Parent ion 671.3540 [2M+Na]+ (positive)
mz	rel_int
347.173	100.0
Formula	C20H24N2O2
Instrument	Bruker timsTOF Pro 2
Collision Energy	60 eV
Ccs	271.8
